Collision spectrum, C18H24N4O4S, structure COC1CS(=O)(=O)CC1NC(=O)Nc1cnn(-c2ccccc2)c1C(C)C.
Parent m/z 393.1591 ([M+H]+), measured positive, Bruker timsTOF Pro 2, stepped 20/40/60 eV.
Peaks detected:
104.050 : 3
116.050 : 2
131.062 : 4
143.062 : 5 (C9H7N2+)
158.078 : 5
159.057 : 3
166.055 : 7 (C5H12NO3S+)
185.108 : 9 (C12H13N2+)
186.069 : 29
202.135 : 3 (C12H16N3+)
212.084 : 4
213.091 : 2
228.114 : 89 (C13H14N3O+)
393.160 : 100 (C18H25N4O4S+)
Ion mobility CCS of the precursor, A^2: 198.1
